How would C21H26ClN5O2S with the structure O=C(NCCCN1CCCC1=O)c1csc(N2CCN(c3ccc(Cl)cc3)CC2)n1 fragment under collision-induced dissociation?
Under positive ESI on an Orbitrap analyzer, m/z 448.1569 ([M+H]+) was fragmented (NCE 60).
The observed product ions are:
strong (>30%): 98.060 [C5H8NO+] 126.091 [C7H12NO+] 278.051 [C13H13ClN3S+]
medium (5-30%): 68.049 [C4H6N+] 70.065 [C4H8N+] 125.107 [C7H13N2+] 166.041 [C9H9ClN+] 179.049 195.068 [C10H12ClN2+] 237.024 324.057
weak (<5%): 69.033 [C4H5O+] 138.010 [C7H5ClN+] 139.031 [C8H8Cl+] 207.068 306.046 [C14H13ClN3OS+]
